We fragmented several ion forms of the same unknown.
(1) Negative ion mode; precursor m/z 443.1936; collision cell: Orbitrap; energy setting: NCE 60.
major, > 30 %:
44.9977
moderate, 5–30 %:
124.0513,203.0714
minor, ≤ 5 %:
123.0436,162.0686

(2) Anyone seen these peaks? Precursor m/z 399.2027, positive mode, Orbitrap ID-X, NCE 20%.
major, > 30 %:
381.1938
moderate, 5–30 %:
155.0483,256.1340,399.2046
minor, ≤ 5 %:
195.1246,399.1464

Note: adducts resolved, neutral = 398.1954 from 443.1936 as [M+HCOO]-, 398.1954 from 399.2027 as [M+H]+.
Question: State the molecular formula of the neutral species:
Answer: C21H26N4O4
Question: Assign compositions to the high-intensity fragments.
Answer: from the [M+HCOO]- precursor, 203.0714 C12H11O3-; 162.0686 C10H10O2-; 124.0513 C5H6N3O-
Question: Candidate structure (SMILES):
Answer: CC(=O)Nc1cnn(C2CCN(C(=O)COc3cccc4c3OC(C)(C)C4)C2)c1
